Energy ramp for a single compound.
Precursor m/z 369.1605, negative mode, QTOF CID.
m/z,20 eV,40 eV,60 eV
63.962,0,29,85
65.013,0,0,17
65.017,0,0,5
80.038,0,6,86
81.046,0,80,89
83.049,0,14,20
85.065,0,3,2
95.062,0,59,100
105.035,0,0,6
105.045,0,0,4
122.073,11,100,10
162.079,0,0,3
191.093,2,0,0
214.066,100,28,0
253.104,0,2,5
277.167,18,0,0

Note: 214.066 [C8H12N3O2S-] is the top peak at low CE, replaced by 95.062 [C5H7N2-] once the energy is high.
{"adduct": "[M-H]-", "fragments": "277.167 C14H21N4O2-, 214.066 C8H12N3O2S-, 122.073 C6H8N3-, 95.062 C5H7N2-, 83.049 C5H7O-, 81.046 C4H5N2-, 80.038 C4H4N2-, 65.013 C3HN2-", "formula": "C16H26N4O4S", "smiles": "Cn1cc(C2CS(=O)(=O)CCN2C(=O)NCCOC2CCCC2)cn1"}
